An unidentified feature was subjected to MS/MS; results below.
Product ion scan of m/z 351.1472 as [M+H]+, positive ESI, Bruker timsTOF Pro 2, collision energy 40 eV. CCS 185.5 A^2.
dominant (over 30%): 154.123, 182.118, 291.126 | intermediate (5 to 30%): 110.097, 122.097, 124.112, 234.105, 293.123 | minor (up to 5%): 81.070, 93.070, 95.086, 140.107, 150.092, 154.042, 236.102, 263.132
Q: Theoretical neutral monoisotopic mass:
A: 350.1397
Q: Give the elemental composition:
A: C18H23ClN2O3
Q: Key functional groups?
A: ester; amide; methoxy; tertiary amine; benzene ring; pyrrolidine; aryl chloride
Q: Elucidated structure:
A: COC(=O)C1C2CCCC2CN1CC(=O)Nc1ccc(Cl)cc1C
